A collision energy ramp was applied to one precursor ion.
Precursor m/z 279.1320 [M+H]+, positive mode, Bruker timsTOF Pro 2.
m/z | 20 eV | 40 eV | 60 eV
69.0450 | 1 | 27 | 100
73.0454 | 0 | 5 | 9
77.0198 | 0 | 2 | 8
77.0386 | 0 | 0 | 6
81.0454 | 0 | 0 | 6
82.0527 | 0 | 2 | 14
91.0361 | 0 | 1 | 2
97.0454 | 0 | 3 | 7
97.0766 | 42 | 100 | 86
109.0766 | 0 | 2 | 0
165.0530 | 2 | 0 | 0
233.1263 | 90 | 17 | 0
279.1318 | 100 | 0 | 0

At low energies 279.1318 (C12H18F3N2O2+) dominates the spectrum; 69.0450 (C3H5N2+) does so at high energies.
Fragments	233.1263 C11H16F3N2+; 97.0766 C5H9N2+; 82.0527 C4H6N2+; 69.0450 C3H5N2+
Formula	C12H17F3N2O2
Smiles	CC(CCCC(F)(F)F)(C(=O)O)n1cc(CC)cn1
Name	2-(4-ethyl-1H-pyrazol-1-yl)-6,6,6-trifluoro-2-methylhexanoic acid
